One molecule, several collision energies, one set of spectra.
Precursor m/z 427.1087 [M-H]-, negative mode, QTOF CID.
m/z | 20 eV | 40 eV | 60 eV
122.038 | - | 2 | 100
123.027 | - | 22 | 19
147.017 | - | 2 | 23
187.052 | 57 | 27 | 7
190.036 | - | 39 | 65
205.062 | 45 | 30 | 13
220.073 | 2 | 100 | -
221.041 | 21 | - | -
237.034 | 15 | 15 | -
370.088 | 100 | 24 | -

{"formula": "C20H20N4O5S", "smiles": "CNC(=O)NC(=O)C(Sc1nnc(-c2cc(OC)cc(OC)c2)o1)c1ccccc1"}
